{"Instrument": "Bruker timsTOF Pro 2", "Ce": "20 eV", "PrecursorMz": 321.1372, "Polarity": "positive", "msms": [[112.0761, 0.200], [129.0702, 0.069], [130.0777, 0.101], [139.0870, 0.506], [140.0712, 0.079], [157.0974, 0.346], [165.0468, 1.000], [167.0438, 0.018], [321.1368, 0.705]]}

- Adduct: [M+H]+
- Write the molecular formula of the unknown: C17H21ClN2O2
- Determine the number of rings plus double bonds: 8
- Can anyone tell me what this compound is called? 1,3-dimethyl-2-oxo-N-[(1r,3r)-3-(3-chlorophenyl)cyclobutyl]pyrrolidine-3-carboxamide
- Tentative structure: CN1CCC(C)(C(=O)NC2CC(c3cccc(Cl)c3)C2)C1=O
